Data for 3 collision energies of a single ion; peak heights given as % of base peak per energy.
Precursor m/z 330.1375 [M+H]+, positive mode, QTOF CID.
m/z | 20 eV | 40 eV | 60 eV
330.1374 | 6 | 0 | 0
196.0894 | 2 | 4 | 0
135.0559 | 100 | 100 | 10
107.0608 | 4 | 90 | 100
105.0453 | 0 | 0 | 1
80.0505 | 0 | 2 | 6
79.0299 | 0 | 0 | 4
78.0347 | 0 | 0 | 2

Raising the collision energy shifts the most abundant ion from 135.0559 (C7H7N2O+) to 107.0608 (C6H7N2+).
fragments	135.0559 C7H7N2O+, 107.0608 C6H7N2+
formula	C18H20ClN3O
smiles	O=C(CCc1ncccn1)N1CCC(c2ccc(Cl)cc2)CC1
name	1-[4-(4-chlorophenyl)piperidin-1-yl]-3-(pyrimidin-2-yl)propan-1-one
